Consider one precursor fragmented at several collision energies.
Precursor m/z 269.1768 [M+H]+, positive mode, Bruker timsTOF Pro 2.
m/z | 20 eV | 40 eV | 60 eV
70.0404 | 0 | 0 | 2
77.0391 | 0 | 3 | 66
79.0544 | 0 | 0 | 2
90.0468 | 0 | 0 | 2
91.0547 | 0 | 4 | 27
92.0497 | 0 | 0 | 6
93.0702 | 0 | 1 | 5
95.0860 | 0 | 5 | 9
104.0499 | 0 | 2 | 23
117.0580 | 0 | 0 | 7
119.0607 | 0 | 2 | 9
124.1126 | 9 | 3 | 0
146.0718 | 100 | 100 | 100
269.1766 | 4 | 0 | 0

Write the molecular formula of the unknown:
C16H20N4
Proposed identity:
({bicyclo[3.1.0]hexan-3-yl}methyl)[(4-phenyl-4H-1,2,4-triazol-3-yl)methyl]amine
Report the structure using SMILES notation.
c1ccc(-n2cnnc2CNCC2CC3CC3C2)cc1
